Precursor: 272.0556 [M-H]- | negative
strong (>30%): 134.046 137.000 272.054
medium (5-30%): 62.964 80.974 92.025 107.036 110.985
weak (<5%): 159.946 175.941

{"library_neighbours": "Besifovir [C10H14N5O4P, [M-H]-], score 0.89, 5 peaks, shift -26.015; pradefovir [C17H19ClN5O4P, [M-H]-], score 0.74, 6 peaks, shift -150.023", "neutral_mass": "273.0627", "formula": "C8H12N5O4P", "precursor_ion": "C8H11N5O4P-", "name": "Adefovir", "smiles": "Nc1ncnc2c1ncn2CCOCP(=O)(O)O", "instrument": "Orbitrap ID-X", "collision_energy": "merged NCE 20/30/60"}
